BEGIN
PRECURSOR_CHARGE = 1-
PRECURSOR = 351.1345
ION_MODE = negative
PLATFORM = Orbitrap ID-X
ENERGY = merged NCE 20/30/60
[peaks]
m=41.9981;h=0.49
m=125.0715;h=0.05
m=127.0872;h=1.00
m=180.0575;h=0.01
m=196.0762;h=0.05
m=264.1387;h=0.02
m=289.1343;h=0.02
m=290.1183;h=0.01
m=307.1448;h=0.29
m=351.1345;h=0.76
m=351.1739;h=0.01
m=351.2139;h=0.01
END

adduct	[M-H]-
formula	C20H20N2O4
fragments	307.1448 C19H19N2O2-, 196.0762 C13H10NO-, 127.0872 C6H11N2O-, 125.0715 C6H9N2O-, 41.9981 CNO-
diagnostic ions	41.9981 = cyanate
smiles	O=C(N)C1CCN(C(=O)c2ccccc2-c2ccccc2C(=O)O)CC1
